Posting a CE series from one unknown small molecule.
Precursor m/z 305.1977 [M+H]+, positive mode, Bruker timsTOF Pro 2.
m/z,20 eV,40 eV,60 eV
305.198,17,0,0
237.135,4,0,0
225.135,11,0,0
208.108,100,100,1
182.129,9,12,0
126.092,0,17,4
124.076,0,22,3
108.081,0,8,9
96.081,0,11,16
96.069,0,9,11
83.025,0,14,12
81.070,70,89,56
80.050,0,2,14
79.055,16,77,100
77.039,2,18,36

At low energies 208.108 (C10H14N3O2+) dominates the spectrum; 79.055 (C6H7+) does so at high energies.
FRAGMENTS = 225.135 C10H17N4O2+; 208.108 C10H14N3O2+; 182.129 C9H16N3O+; 126.092 C7H12NO+; 124.076 C7H10NO+; 96.081 C6H10N+; 96.069 C5H8N2+; 83.025 C3H3N2O+
FORMULA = C16H24N4O2
NAME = N-(3-cyclopropylprop-2-en-1-yl)-3-[(3-methyl-1,2,4-oxadiazol-5-yl)methyl]piperidine-1-carboxamide
SMILES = Cc1noc(CC2CCCN(C(=O)NCC=CC3CC3)C2)n1
